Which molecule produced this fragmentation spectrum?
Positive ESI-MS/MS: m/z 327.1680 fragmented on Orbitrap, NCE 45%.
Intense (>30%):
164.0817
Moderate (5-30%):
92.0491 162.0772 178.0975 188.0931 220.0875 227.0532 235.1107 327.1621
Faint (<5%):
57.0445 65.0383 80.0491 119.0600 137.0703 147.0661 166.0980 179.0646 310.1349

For [M+H]+ the neutral molecule weighs 327.1680 - 1.0073 = 326.1607.
Tolerance 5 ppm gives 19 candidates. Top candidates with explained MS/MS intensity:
C15H18N8O +1.1 ppm, 92%
C12H19FN8O2 -2.4 ppm, 92%
C13H23N6O2P -3.9 ppm, 92%
Coverage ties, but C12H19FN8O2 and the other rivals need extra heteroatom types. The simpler C15H18N8O is right (+1.1 ppm; RDBE 11).
Diagnostic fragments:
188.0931 C9H10N5+, loss of C6H9N3O
178.0975 C9H12N3O+, loss of C6H7N5
164.0817 C8H10N3O+, loss of C7H9N5
162.0772 C7H8N5+, loss of C8H11N3O
147.0661 C7H7N4+, loss of C8H12N4O
Here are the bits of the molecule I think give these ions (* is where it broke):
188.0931 *C1CN(c2ccc3nnc(C)n3n2)C1
178.0975 *CC(C*)N(C)c1nccn(C)c1=O
Structure: Cc1nnc2ccc(N3CC(N(C)c4nccn(C)c4=O)C3)nn12 (C15H18N8O).
